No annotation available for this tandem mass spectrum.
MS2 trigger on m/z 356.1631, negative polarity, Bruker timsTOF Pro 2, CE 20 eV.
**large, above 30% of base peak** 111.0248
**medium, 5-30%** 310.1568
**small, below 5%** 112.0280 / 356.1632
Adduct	[M+HCOO]-
Neutral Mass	311.1645
Precursor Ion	C16H23FN3O5-
Fragments	310.1568 C15H21FN3O3-, 111.0248 C6H4FO-
Neutral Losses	CH2O2 (formic acid from the adduct) to 310.1568
Formula	C15H22FN3O3
Rdbe	6
Groups	amide; urea; benzene ring; aryl fluoride
Smiles	CC(C)NC(=O)CCNC(=O)NCCOc1cccc(F)c1
Name	3-({[2-(3-fluorophenoxy)ethyl]carbamoyl}amino)-N-(propan-2-yl)propanamide
